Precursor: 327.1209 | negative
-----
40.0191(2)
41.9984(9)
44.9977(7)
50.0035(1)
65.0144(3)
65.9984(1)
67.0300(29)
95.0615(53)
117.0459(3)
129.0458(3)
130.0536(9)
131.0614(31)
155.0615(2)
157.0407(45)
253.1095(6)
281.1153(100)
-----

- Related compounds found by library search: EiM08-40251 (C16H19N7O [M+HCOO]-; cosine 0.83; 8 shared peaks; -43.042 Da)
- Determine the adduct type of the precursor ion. [M+HCOO]-
- Candidate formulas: C14H14N6O (-0.8 ppm), C13H24ClFOS (+2.3 ppm), C12H24FO2PS (+2.9 ppm), C11H23FN2OS2 (-3.1 ppm), C11H20F2N2O2S (+4.8 ppm); 14 CHNOPSFCl formulas within 5 ppm
- Give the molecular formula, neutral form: C14H14N6O
- What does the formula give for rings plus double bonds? 11
- Structure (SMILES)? c1cc(NC(=O)c2cnn(CC)c2)ccc1-n1ccnn1
- Instrument: Orbitrap ID-X, MSn scans merged into one pseudo-MS2
- Energy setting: NCE 15/20/40/60 merged
